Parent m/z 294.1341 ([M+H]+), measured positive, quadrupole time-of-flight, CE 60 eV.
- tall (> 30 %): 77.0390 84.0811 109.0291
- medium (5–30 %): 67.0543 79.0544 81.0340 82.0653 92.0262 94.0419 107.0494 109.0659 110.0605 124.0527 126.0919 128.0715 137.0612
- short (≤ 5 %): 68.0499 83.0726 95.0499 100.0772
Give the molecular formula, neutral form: C15H19NO5. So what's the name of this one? 1-[2-(4-methoxyphenoxy)acetyl]piperidine-3-carboxylic acid. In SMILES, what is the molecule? C1C(C(=O)O)CCCN1C(=O)COc1ccc(OC)cc1.
